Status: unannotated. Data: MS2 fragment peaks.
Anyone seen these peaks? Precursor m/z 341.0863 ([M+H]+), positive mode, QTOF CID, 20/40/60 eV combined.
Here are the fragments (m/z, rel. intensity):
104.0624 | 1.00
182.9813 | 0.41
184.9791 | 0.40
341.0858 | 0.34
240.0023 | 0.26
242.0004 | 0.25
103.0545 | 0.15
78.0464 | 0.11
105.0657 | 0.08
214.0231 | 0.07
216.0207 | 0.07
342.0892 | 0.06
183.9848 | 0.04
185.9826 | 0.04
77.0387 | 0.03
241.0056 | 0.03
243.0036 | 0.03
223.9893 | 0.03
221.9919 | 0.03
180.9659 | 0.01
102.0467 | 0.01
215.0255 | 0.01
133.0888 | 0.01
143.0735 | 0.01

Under [M+H]+, neutral M equals 341.0863 - 1.0073 = 340.0790 Da.
The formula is C15H21BrN2O2 (+1.1 ppm, RDBE 6).
Can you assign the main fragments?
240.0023 C10H11BrNO+, loss of C5H11NO
182.9813 C8H8Br+, loss of C7H14N2O2
104.0624 C8H8+, loss of C7H14BrN2O2
103.0545 C8H7+, loss of C7H15BrN2O2
78.0464 C6H6+, loss of C9H16BrN2O2
This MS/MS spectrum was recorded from CN(CCc1ccc(Br)cc1)C(=O)NCC1CCOC1, which has the formula C15H21BrN2O2.
